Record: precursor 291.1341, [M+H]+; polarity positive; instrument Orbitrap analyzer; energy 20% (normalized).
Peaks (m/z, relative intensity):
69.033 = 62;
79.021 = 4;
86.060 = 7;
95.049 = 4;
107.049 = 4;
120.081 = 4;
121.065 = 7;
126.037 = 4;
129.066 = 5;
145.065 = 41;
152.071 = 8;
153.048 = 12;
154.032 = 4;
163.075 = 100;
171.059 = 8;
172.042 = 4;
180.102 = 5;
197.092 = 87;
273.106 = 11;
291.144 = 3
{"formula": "C15H18N2O4", "smiles": "O=C1CCC(NC(=O)CCCOc2ccccc2)C(=O)N1"}
